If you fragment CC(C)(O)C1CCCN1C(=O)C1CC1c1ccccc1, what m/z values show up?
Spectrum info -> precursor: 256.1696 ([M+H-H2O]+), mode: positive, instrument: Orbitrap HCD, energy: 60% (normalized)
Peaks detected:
# 30-100%
112.1118,115.0540,117.0696,145.0646
# 5-30%
84.0804,91.0539,127.0540
